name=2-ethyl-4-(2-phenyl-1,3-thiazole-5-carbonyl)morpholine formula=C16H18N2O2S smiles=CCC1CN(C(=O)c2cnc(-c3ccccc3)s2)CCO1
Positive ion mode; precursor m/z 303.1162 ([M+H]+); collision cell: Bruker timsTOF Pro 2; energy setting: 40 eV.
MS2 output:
303.116(100) | 121.011(39) |
162.038(23) | 70.029(22) |
104.050(22) | 190.033(16) |
160.022(16)
Ion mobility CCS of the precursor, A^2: 175.1
